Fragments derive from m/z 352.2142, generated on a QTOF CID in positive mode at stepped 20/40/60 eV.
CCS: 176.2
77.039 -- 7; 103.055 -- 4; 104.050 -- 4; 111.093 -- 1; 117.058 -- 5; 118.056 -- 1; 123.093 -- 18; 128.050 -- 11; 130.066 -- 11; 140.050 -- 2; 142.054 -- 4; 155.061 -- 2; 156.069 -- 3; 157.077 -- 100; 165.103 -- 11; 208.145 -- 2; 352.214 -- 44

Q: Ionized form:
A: [M+H]+
Q: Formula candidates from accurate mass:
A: C20H25N5O (+2.9 ppm), C15H31FN3O3P (-5.1 ppm), C19H29NO5 (+6.7 ppm); 23 CHNOPSFCl formulas within 10 ppm
Q: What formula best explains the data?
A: C20H25N5O
Q: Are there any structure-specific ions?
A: 77.039 = phenyl
Q: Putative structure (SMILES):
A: Cc1nn(C)c(C)c1CCC(=O)N(C)Cc1cnn(-c2ccccc2)c1
